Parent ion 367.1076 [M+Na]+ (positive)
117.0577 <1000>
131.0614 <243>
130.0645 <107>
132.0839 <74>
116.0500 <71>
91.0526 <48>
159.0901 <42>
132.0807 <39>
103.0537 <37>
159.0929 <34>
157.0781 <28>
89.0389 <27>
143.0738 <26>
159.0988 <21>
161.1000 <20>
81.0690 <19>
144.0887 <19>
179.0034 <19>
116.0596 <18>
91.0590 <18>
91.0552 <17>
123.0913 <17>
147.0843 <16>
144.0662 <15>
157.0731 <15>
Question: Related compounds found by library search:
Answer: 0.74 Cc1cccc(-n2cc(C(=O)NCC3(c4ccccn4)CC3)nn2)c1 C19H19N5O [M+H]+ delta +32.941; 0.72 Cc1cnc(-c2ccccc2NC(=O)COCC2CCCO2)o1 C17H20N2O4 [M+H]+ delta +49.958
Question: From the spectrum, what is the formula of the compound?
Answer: C18H20N2O3S
Question: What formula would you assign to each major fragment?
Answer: 130.0645 C9H8N+; 117.0577 C8H7N+; 103.0537 C8H7+
Question: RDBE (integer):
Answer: 10
Question: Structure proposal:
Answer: c1c(N(CC)S(=O)(=O)Cc2cccc(OC)c2)ccc2[nH]ccc12
Question: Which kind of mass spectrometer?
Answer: Bruker timsTOF Pro 2
Question: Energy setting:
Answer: 60 eV
Question: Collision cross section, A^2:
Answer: 180.9
